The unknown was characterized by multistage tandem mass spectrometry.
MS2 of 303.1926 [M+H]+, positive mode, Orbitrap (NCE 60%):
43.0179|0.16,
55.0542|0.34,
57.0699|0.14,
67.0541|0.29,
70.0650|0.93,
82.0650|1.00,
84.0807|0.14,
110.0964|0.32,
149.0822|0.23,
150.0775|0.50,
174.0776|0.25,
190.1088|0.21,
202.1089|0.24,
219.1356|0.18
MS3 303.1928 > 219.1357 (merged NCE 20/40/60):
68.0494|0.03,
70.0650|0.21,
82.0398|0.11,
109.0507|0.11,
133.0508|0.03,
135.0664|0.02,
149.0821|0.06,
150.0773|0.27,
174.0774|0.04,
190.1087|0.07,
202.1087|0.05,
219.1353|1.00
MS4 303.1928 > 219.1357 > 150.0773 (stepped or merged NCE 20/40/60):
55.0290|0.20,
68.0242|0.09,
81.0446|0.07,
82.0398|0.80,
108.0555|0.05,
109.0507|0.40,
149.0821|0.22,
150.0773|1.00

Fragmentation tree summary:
C15H23N6O+ -(C5H8O)-> C10H15N6+ -(C4H7N)-> C6H8N5+
FORMULA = C15H22N6O
SMILES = Cc1nnc2c(NC3CCN(C4CCOCC4)C3)nccn12
